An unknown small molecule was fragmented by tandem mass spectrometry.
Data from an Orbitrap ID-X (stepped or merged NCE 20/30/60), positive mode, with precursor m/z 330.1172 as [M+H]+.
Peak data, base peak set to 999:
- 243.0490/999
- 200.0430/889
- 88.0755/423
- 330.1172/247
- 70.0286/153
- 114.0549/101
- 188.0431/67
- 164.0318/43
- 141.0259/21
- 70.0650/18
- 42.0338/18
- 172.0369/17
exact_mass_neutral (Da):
329.1100
Which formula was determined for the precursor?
C13H15F3N5O2+
Main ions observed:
243.0490 C9H6F3N4O+; 200.0430 C8H5F3N3+; 188.0431 C7H5F3N3+; 114.0549 C5H8NO2+; 88.0755 C4H10NO+; 70.0286 C3H4NO+
What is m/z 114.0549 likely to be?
C5H8NO2+
Mass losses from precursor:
C4H9NO (morpholine) to 243.0490
Which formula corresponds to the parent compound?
C13H14F3N5O2
How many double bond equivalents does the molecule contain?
8
Which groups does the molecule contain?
urea, pyridine, morpholine, trifluoromethyl
Structure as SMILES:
O=C(NCc1nnc2cc(C(F)(F)F)ccn12)N1CCOCC1
